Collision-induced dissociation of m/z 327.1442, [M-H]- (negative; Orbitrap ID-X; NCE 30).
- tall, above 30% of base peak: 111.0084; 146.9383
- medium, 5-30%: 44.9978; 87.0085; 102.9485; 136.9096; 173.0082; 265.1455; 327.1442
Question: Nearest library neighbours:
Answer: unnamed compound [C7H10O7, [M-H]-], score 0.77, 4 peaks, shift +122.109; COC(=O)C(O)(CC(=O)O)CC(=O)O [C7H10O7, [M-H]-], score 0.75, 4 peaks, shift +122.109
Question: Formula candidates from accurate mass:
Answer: C10H25FN6OS2 (-0.2 ppm), C11H25ClN4O5 (+0.4 ppm), C17H25FO3S (+1.9 ppm), C16H24O7 (-2.2 ppm), C12H26ClFN4OS (+4.5 ppm); 24 CHNOPSFCl formulas within 5 ppm
Question: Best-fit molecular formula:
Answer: C16H24O7
Question: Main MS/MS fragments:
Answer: 111.0084 C5H3O3-; 87.0085 C3H3O3-; 44.9978 CHO2-
Question: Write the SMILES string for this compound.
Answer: CC1(C)C2CCC1(C)C(OC(=O)CC(O)(CC(=O)O)C(=O)O)C2
